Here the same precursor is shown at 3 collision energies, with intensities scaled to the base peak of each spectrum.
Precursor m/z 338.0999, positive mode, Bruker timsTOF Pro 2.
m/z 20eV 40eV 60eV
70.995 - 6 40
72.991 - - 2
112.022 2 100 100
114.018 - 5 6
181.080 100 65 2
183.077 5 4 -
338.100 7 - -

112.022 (C5H6NS+) becomes the base peak at high energy, while 181.080 (C9H13N2S+) holds that role at low energy.
1. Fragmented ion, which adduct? [M+H]+
2. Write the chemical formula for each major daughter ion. 181.080 C9H13N2S+, 112.022 C5H6NS+
3. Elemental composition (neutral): C15H19N3O2S2
4. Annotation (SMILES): C1CC(c2nc(C(=O)OCC)cs2)N(Cc2csc(C)n2)C1
